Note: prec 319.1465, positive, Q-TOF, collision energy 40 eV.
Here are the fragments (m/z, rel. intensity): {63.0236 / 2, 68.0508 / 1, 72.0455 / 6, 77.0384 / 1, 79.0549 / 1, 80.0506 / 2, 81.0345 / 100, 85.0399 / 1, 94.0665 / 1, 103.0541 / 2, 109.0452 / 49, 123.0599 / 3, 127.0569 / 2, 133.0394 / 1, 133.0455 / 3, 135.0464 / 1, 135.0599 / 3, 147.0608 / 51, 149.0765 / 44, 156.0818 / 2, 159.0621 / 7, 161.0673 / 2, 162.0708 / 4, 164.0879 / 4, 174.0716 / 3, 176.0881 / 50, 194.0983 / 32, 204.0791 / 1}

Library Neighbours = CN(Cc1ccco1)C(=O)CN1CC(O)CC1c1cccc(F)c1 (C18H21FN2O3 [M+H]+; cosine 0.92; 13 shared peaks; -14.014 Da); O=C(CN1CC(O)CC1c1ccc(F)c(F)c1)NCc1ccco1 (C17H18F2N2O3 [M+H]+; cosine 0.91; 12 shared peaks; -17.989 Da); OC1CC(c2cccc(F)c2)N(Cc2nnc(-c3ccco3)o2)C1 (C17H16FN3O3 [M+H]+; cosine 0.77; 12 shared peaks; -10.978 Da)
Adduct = [M+H]+
Formula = C17H19FN2O3
Smiles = O=C(CN1CC(O)CC1c1cccc(F)c1)NCc1ccco1
